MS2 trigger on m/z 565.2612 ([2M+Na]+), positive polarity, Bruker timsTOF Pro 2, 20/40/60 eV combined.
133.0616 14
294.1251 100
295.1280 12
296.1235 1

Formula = C12H21N3O2S
Rdbe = 4
Smiles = CN(c1ccn(C)n1)S(=O)(=O)CCC1CCCC1
Name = 2-cyclopentyl-N-methyl-N-(1-methyl-1H-pyrazol-3-yl)ethane-1-sulfonamide
